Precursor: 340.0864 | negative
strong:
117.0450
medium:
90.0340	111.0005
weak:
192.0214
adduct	[M-H]-
candidate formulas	C18H16ClN3O2 (+1.7 ppm), C8H14ClF2N9O2 (+2.8 ppm), C15H20ClN3O2S (-8.2 ppm), C14H12ClN9 (+9.5 ppm); 77 CHNOPSFCl formulas within 10 ppm
formula	C18H16ClN3O2
fragments	117.0450 C7H5N2-; 111.0005 C6H4Cl-; 90.0340 C6H4N-
rdbe	12
smiles	N#Cc1cccc(NC(=O)CCCNC(=O)c2ccc(Cl)cc2)c1
name	4-[(4-chlorophenyl)formamido]-N-(3-cyanophenyl)butanamide
instrument	Bruker timsTOF Pro 2
collision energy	60 eV
ccs	191.6
